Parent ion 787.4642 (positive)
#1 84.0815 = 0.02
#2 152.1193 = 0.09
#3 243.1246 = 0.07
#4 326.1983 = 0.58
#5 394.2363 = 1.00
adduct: [2M+H]+
formula: C21H27N7O
precursor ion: C42H55N14O2+
rdbe: 12
smiles: CC(C)(C)c1cc(NC(=O)N2CCCC2Cn2ccnc2)n(-c2ccccn2)n1
name: N-[3-tert-butyl-1-(pyridin-2-yl)-1H-pyrazol-5-yl]-2-[(1H-imidazol-1-yl)methyl]pyrrolidine-1-carboxamide
instrument: Bruker timsTOF Pro 2
collision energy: 20/40/60 eV combined
ccs: 270.8
